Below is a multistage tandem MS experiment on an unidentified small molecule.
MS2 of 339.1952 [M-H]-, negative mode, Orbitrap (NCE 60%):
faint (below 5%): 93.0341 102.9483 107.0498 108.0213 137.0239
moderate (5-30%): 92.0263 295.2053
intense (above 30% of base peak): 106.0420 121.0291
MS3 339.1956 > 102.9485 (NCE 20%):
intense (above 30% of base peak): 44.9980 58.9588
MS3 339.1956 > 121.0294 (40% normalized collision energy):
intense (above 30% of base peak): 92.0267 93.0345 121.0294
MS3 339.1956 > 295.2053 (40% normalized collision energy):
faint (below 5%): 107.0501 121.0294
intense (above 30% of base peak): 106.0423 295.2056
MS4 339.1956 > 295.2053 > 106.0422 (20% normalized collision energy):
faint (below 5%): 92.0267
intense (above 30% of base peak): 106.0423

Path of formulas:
C22H27O3- -(C15H22O)-> C7H5O2-
C22H27O3- -(CO2)-> C21H27O- -(C14H21)-> C7H6O-
Formula: C22H28O3
Class: Phenylpropanoids and polyketides > Stilbenes
Smiles: CCCCCCCc1ccc(CCc2cccc(O)c2C(=O)O)cc1
